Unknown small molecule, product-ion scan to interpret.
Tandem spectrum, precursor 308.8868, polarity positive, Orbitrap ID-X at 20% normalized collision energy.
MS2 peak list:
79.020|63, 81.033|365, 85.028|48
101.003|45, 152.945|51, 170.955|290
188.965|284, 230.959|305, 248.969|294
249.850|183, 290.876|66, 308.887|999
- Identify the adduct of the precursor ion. [M+H]+
- what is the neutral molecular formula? C7H6Br2N2O2
- What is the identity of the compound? 6,7-dibromo-4-hydroxy-1H,2H,3H,4H-pyrrolo[1,2-a]pyrazin-1-one
- Assigned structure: O=C1NCC(O)n2c1cc(Br)c2Br
- Family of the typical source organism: Agelasidae
